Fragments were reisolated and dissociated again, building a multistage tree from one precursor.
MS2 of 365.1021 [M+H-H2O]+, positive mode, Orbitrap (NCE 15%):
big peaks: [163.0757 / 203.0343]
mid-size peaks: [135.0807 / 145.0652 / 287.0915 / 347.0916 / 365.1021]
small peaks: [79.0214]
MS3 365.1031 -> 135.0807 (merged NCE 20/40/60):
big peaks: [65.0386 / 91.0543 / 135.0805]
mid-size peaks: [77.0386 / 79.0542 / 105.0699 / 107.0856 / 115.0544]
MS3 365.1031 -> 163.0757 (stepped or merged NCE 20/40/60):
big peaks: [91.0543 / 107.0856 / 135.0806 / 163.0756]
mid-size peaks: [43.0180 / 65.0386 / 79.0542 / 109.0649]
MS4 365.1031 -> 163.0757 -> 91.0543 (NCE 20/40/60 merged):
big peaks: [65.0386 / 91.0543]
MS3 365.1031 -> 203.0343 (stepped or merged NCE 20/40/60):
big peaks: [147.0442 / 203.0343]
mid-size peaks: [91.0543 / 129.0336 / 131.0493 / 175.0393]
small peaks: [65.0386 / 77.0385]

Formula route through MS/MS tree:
C21H17O6+ -(C12H6O5)-> C9H11O+
C21H17O6+ -(C11H6O4)-> C10H11O2+ -(C3H4O2)-> C7H7+
C21H17O6+ -(C10H10O2)-> C11H7O4+
Identify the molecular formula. C21H18O7
What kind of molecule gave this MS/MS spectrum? Furanocoumarins
Translate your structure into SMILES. CC1=CC(CC2(C)OC2COc2c3occc3cc3ccc(=O)oc23)OC1=O
Identity: 2',3'-Epoxyindicolactone
